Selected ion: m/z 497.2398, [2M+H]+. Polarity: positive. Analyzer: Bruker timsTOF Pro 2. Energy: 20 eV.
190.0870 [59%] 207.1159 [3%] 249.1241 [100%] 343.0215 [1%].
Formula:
C13H16N2O3
Fragment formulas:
249.1241 C13H17N2O3+; 190.0870 C11H12NO2+
Write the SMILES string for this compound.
CC(=O)NC(C)c1cccc(N2CCOC2=O)c1
